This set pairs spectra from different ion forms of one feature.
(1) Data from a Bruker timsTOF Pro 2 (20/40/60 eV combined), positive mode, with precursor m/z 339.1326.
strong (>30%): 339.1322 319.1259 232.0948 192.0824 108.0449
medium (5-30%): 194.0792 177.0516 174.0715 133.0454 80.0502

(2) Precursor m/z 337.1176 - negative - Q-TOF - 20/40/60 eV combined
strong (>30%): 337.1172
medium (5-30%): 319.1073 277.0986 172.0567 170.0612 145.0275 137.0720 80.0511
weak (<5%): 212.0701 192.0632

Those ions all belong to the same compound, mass 338.1253 from 339.1326 as [M+H]+, 338.1249 from 337.1176 as [M-H]-.
{"formula": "C17H17F3N2O2", "fragments": "from the [M-H]- precursor, 319.1073 C17H14F3N2O-, 277.0986 C17H13N2O2-, 170.0612 C11H8NO-, 145.0275 C7H4F3-, 80.0511 C5H6N-", "smiles": "Cc1cc[nH]c1C(=O)N1CC(O)CC1c1ccccc1C(F)(F)F"}
